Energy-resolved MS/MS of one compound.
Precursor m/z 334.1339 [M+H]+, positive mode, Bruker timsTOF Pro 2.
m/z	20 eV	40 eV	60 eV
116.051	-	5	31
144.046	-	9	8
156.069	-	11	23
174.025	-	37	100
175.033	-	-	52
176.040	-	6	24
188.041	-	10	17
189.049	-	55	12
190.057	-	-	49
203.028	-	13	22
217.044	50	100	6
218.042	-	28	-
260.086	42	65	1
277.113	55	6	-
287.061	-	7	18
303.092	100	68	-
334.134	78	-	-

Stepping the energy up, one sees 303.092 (C14H15N4O2S+) lose its lead to 174.025 (C9H6N2S+).
Fragments: 303.092 C14H15N4O2S+; 287.061 C13H11N4O2S+; 277.113 C13H17N4OS+; 260.086 C13H14N3OS+; 217.044 C11H9N2OS+; 203.028 C10H7N2OS+; 190.057 C10H10N2S+; 189.049 C10H9N2S+
Formula: C15H19N5O2S
Smiles: CNC(=O)NCCNC(=O)c1cccc(-n2ccnc2SC)c1
Name: N-{2-[(methylcarbamoyl)amino]ethyl}-3-[2-(methylsulfanyl)-1H-imidazol-1-yl]benzamide
